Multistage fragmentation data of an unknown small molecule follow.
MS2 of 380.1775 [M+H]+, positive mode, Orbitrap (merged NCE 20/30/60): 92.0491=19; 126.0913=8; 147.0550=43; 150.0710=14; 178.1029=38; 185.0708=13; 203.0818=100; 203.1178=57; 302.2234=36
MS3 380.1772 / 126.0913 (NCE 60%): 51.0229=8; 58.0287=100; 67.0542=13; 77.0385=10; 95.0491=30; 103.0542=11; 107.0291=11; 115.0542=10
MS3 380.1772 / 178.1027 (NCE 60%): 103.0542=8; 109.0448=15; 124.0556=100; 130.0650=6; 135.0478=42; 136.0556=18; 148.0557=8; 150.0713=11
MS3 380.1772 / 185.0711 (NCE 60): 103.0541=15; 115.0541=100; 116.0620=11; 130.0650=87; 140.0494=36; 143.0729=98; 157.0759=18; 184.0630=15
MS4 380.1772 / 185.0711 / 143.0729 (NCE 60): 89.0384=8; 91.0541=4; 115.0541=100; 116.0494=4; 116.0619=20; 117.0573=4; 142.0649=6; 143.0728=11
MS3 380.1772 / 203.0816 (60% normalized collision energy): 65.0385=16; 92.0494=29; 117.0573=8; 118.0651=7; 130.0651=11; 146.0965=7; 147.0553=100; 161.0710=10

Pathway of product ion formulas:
C22H23FN3O2+, minus C15H11FN2O gives C7H12NO+
C22H23FN3O2+, minus C11H10N2O2 gives C11H13FN+
C22H23FN3O2+, minus C11H14FNO gives C11H9N2O+, minus CNO gives C10H9N+
C22H23FN3O2+, minus C11H12FN gives C11H11N2O2+
{"formula": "C22H22FN3O2", "smiles": "O=C(CCCc1ccc2[nH]c(=O)[nH]c2c1)N1CC2(CCC2)c2c(F)cccc21"}
